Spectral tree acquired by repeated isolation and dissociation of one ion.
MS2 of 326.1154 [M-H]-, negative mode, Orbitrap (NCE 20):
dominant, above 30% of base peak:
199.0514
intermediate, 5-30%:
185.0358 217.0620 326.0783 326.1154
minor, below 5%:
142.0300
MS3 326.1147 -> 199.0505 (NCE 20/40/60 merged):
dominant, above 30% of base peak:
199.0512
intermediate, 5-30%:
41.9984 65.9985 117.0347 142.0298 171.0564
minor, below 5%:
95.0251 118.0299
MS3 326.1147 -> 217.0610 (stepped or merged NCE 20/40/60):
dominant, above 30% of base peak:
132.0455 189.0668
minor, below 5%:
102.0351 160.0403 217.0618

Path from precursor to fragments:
C17H16N3O4- -(C6H9NO2)-> C11H7N2O2-
1. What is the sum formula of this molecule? C17H17N3O4
2. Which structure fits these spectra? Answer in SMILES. O=C(Cn1cnc2c(oc3ccccc32)c1=O)NC1CCOCC1
